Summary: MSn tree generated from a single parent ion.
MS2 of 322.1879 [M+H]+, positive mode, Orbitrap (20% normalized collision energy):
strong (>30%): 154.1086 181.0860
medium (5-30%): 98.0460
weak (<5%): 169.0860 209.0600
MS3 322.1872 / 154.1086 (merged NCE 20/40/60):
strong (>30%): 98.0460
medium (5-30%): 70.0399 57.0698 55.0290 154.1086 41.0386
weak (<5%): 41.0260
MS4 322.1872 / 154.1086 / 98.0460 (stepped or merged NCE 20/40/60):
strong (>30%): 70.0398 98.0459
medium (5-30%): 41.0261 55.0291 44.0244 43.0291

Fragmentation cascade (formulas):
C15H24N5O3+, minus C9H12O3 gives C6H12N5+, minus C4H8 gives C2H4N5+
FORMULA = C15H23N5O3
SMILES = CCCCn1nnc(NCc2cc(OC)c(OC)c(OC)c2)n1
